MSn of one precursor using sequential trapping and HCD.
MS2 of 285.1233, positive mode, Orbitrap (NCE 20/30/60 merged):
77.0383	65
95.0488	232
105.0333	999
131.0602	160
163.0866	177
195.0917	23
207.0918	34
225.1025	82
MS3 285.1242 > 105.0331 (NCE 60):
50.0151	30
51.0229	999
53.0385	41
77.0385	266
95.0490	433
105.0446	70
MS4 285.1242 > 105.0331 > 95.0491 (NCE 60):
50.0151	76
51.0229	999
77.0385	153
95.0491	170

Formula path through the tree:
C16H17N2O3+ -(C9H12N2O2)-> C7H5O+
ADDUCT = [M+H]+
FORMULA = C16H16N2O3
SMILES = c1ccc(NC(=O)COC)c(NC(=O)c2ccccc2)c1
